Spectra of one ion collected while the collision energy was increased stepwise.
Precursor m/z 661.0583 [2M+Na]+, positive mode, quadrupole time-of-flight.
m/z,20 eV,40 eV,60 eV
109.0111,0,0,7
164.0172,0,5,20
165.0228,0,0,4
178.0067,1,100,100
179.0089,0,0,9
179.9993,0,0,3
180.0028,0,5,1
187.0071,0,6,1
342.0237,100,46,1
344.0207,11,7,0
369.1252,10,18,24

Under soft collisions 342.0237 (C15H13NNaO3S2+) leads; under hard collisions 178.0067 (C7H7NaO2S+) leads.
{"formula": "C15H13NO3S2", "smiles": "COc1ccccc1S(=O)Cc1ncc(-c2cccs2)o1"}
